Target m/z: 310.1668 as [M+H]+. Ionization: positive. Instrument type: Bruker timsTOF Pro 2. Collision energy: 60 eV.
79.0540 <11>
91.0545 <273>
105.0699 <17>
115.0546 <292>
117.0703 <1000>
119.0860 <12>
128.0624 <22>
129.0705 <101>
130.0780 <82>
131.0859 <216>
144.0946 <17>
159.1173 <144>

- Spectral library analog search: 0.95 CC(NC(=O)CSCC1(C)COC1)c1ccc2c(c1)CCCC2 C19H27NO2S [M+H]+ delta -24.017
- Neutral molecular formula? C17H19N5O
- What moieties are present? amide, nitrile, benzene ring
- Predicted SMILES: CC(NC(=O)Cn1cnnc1C#N)c1ccc2c(c1)CCCC2
- Name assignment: 2-(3-cyano-4H-1,2,4-triazol-4-yl)-N-[1-(5,6,7,8-tetrahydronaphthalen-2-yl)ethyl]acetamide
